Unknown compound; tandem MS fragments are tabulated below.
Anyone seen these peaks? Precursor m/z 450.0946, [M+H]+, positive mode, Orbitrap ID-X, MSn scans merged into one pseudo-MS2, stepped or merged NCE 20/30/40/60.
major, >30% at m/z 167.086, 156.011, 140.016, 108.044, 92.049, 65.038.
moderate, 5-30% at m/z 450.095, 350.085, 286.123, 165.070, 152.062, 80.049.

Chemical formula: C23H19N3O3S2. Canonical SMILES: O=C(Nc1ccc(S(=O)(=O)Nc2nccs2)cc1)C(c1ccccc1)c1ccccc1.
